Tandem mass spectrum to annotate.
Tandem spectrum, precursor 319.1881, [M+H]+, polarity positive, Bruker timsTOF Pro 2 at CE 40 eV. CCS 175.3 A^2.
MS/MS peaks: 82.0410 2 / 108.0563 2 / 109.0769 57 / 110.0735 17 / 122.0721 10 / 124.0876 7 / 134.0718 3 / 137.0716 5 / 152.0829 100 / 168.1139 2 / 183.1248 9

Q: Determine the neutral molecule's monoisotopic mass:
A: 318.1804
Q: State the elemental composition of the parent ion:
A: C15H23N6O2+
Q: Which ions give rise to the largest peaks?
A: 152.0829 C7H10N3O+; 122.0721 C6H8N3+; 109.0769 C6H9N2+
Q: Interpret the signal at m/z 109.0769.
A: C6H9N2+
Q: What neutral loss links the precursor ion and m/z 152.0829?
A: C8H13N3O
Q: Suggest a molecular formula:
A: C15H22N6O2
Q: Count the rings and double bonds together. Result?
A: 8
Q: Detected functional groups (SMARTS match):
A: amide; pyrazole
Q: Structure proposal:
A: Cc1n[nH]c(C)c1CC(=O)N(C)CC1OCCC1c1ncn[nH]1
